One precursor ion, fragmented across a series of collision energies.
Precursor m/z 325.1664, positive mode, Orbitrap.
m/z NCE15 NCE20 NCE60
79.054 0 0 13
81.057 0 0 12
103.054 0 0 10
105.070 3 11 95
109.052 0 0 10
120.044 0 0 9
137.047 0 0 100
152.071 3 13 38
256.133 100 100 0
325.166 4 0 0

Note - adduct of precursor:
[M+H]+
Empirical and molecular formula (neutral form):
C18H20N4O2
Output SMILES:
c1ccccc1CCOc1ccc(CNn2cnnc2)cc1OC
Identified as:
N-[3-methoxy-4-(2-phenylethoxy)benzyl]-4H-1,2,4-triazol-4-amine
